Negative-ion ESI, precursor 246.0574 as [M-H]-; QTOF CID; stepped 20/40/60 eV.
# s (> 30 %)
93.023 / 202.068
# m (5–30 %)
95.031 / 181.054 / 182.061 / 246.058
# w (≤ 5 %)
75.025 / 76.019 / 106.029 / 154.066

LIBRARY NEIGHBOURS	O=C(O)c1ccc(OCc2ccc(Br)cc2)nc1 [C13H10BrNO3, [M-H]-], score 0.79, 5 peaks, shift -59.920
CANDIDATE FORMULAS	C13H10FNO3 (+0.8 ppm), C8H14ClN5S (-4.7 ppm), C8H10F5NO2 (+6.1 ppm), C7H12F3NO5 (-8.4 ppm), C11H10ClN5 (+8.9 ppm); 24 CHNOPSFCl formulas within 10 ppm
FORMULA	C13H10FNO3
FRAGMENTS	202.068 C12H9FNO-; 182.061 C12H8NO-; 181.054 C12H7NO-; 154.066 C11H8N-; 95.031 C6H4F-
NEUTRAL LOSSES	CO2 (carbon dioxide) to 202.068
GROUPS	carboxylic acid; benzene ring; pyridine; aryl fluoride
SMILES	O=C(O)c1ccc(OCc2ccccc2F)nc1
